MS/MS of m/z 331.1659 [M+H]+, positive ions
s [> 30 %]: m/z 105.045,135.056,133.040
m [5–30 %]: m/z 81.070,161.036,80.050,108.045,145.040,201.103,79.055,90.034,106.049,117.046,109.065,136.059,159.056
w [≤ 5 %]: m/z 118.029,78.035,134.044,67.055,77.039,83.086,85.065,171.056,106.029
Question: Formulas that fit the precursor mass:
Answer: C18H22N2O4 (+2.0 ppm), C13H23ClN6O2 (+4.6 ppm), C19H23FN2S (+6.1 ppm); 47 CHNOPSFCl formulas within 10 ppm
Question: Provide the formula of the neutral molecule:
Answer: C18H22N2O4
Question: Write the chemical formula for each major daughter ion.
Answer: 161.036 C8H5N2O2+, 135.056 C7H7N2O+, 133.040 C7H5N2O+, 105.045 C6H5N2+, 81.070 C6H9+
Question: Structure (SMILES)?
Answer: N(C(=O)CC1(C(=O)O)CCCC1)c1cc(C#N)ccc1OC(C)C
Question: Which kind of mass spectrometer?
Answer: Bruker timsTOF Pro 2
Question: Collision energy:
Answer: 60 eV
Question: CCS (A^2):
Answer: 184.4
